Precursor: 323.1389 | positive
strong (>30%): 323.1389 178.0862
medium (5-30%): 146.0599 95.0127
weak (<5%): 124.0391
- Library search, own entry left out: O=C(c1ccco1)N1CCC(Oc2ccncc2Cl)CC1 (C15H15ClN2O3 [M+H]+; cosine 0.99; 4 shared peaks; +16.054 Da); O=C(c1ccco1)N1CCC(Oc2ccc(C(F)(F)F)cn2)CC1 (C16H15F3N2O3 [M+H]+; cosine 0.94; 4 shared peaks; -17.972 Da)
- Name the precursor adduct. [M+H]+
- MONOISOTOPIC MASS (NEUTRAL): 322.1317
- Suggest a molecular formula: C19H18N2O3
- Major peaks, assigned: 178.0862 C10H12NO2+; 146.0599 C9H8NO+; 95.0127 C5H3O2+
- Structural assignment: O=C(c1ccoc1)N1CCC(Oc2cccc3cccnc23)CC1
- Instrument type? Orbitrap ID-X
- Energy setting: NCE 20
